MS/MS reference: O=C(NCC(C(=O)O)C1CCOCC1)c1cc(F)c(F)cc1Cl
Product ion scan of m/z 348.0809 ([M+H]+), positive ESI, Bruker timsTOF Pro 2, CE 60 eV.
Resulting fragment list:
x=174.9773 y=100 C7H2ClF2O+ / x=95.0495 y=64 C6H7O+ / x=146.9810 y=38 C6H2ClF2+ / x=77.0383 y=17 C6H5+ / x=174.9860 y=15 / x=81.0347 y=10 / x=93.0329 y=9 C6H5O+ / x=112.0126 y=9 C6H2F2+.
